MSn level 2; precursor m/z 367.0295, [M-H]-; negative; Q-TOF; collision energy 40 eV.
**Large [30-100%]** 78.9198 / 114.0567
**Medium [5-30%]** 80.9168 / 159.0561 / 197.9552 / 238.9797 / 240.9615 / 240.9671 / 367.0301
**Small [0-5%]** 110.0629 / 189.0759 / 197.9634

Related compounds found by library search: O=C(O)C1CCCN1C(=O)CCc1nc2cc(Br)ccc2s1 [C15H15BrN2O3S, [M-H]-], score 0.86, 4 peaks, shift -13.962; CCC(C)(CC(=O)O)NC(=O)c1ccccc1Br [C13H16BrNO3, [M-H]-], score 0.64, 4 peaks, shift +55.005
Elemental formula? C15H17BrN2O4
Product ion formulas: 240.9615 C8H6BrN2O2-, 197.9552 C7H5BrNO-, 159.0561 C9H7N2O-, 114.0567 C5H8NO2-, 110.0629 C6H8NO-, 78.9198 Br-
Report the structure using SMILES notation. C1CC1(CNC(=O)C1CCOC1c1cncc(Br)c1)C(=O)O
